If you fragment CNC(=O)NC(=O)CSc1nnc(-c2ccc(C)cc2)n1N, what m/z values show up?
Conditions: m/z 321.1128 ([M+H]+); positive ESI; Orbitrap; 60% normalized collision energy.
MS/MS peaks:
# big peaks, 30-100%
118.065, 119.049, 145.076
# mid-size peaks, 5-30%
117.070, 206.062, 148.087, 59.990 [CH2NS+], 135.026, 57.044 [C2H5N2+], 115.051, 173.071, 91.054 [C7H7+], 117.057
# small peaks, 0-5%
247.065 [C11H11N4OS+], 133.063, 207.070 [C9H11N4S+]
